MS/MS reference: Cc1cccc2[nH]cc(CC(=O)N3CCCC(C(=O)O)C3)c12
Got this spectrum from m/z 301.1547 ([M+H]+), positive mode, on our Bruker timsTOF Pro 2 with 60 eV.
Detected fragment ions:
84.081 11 C5H10N+
91.054 6
115.055 13 C9H7+
117.070 5
127.055 2 C10H7+
128.050 5 C9H6N+
129.058 6 C9H7N+
142.066 7 C10H8N+
143.074 28 C10H9N+
144.082 100 C10H10N+
